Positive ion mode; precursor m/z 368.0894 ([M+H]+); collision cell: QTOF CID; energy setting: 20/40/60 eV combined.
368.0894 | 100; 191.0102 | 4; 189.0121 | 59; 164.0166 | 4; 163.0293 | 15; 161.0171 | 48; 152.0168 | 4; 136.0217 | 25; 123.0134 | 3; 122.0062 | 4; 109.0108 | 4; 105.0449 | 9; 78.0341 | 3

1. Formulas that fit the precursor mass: C19H17N3OS2 (+2.2 ppm), C9H21ClF2N5O2PS (+3.0 ppm), C14H19ClFNO7 (-3.5 ppm); 135 CHNOPSFCl formulas within 10 ppm
2. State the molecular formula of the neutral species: C19H17N3OS2
3. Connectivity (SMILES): CC1CCN(C(=O)c2cnc(-c3ccccn3)s2)c2ccccc2S1
